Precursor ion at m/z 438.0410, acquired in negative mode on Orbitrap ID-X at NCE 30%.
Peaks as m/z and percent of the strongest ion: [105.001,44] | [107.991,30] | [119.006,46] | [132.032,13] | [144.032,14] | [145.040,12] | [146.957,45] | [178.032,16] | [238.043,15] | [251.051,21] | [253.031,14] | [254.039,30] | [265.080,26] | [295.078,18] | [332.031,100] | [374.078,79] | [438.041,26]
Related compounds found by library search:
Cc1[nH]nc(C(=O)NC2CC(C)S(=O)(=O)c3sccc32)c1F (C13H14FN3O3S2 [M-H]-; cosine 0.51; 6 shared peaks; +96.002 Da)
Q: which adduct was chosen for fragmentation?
[M-H]-
Formula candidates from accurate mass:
C19H11FN5O5P (+0.2 ppm), C18H15F2N3O4S2 (+2.4 ppm), C18H15F6NOS2 (-3.8 ppm), C12H24Cl2N3O6PS (-4.0 ppm); 157 CHNOPSFCl formulas within 5 ppm
Neutral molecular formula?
C18H15F2N3O4S2
Functional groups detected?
amide, sulfone, benzene ring, thiophene
Structure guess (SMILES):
CC1CC(NC(=O)c2ccc(-c3noc(C(F)F)n3)cc2)c2ccsc2S1(=O)=O
